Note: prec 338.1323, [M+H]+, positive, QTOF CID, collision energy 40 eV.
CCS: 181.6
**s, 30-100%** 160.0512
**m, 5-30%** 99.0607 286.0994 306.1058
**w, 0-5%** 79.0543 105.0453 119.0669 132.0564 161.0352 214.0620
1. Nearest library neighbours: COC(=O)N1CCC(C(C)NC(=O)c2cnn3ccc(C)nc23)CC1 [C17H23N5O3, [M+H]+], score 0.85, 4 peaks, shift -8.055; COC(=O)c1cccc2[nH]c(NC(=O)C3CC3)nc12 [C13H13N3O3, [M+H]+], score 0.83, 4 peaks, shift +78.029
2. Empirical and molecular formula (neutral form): C16H17F2N3O3
3. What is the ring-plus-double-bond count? 9
4. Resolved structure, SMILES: COC(=O)c1cccc2[nH]c(NC(=O)C3CCC(F)(F)CC3)nc12
